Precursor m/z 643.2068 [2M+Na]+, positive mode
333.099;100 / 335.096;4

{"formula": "C15H19ClN2O3", "precursor_ion": "C30H38Cl2N4NaO6+", "instrument": "Bruker timsTOF Pro 2", "collision_energy": "stepped 20/40/60 eV", "ccs": "246.8"}
